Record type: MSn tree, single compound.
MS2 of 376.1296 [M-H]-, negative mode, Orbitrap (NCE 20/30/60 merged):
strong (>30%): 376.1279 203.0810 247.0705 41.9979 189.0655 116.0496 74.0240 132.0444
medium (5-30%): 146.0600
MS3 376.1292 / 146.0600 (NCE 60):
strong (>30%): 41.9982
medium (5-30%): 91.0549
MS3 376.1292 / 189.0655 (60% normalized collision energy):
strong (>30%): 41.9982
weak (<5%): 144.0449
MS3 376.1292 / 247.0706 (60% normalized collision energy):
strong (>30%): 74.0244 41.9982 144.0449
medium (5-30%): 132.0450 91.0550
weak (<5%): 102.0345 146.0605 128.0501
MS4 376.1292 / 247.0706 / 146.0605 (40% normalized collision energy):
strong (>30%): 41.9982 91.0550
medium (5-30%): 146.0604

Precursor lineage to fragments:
C21H18N3O4-, minus C12H10N2O3 gives C9H8NO-
C21H18N3O4-, minus C11H9NO2 gives C10H9N2O2-
C21H18N3O4-, minus C9H7N gives C12H11N2O4-, minus C3H3NO3 gives C9H8NO-
{"formula": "C21H19N3O4", "class": "Amino acids, peptides, and analogues", "smiles": "O=C(CN1Cc2ccccc2C1=O)NC(Cc1c[nH]c2ccccc12)C(=O)O"}
